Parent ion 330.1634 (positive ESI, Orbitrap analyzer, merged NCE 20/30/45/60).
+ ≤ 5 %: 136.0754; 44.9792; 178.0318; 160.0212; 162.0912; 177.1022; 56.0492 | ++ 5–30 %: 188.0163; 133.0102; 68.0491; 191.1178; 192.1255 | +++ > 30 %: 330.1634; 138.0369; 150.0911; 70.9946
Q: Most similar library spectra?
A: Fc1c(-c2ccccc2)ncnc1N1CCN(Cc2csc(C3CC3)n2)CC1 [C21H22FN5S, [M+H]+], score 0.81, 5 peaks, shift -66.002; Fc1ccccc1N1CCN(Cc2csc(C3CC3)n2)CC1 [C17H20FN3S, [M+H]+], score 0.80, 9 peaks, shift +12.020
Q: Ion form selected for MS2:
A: [M+H]+
Q: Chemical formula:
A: C18H23N3OS
Q: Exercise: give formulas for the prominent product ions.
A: 192.1255 C11H16N2O+; 191.1178 C11H15N2O+; 150.0911 C9H12NO+; 138.0369 C7H8NS+; 136.0754 C8H10NO+; 68.0491 C4H6N+
Q: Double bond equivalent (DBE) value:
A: 9
Q: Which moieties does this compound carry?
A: methoxy, tertiary amine, aniline nitrogen, benzene ring, piperazine, thiazole
Q: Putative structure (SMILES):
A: COc1cccc(N2CCN(Cc3csc(C4CC4)n3)CC2)c1
